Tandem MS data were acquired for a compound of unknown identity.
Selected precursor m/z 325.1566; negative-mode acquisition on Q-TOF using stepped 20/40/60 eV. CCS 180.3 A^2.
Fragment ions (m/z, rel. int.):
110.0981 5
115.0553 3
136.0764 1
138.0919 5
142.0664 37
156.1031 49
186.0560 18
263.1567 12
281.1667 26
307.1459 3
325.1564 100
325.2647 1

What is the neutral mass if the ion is [M-H]-? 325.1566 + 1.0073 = 326.1639 Da.
Only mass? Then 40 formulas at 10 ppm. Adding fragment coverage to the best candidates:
C19H22N2O3 +2.6 ppm, 100%
C9H20F2N8O3 +3.8 ppm, 98%
C13H23N6O2P +5.7 ppm, 93%
C12H19FN8O2 +7.3 ppm, 93%
Fragments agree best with C19H22N2O3, which has 10 rings plus double bonds and a +2.6 ppm error.
Explained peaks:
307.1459 C19H19N2O2-, loss of water (H2O)
281.1667 C18H21N2O-, loss of carbon dioxide (CO2)
263.1567 C18H19N2-, loss of CH2O3
156.1031 C8H14NO2-, loss of C11H7NO
142.0664 C10H8N-, loss of C9H13NO3
138.0919 C8H12NO-, loss of C11H9NO2
110.0981 C7H12N-, loss of C12H9NO3
Possible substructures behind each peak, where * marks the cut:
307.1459 *C(=O)CCC1CCCCN1C(=O)c1ccc(-c2ccccc2)[nH]1
281.1667 *CCC1CCCCN1C(=O)c1ccc(-c2ccccc2)[nH]1
156.1031 *N1CCCCC1CCC(=O)O
142.0664 *c1ccc(-c2ccccc2)[nH]1
Structure: O=C(O)CCC1CCCCN1C(=O)c1ccc(-c2ccccc2)[nH]1 (C19H22N2O3).
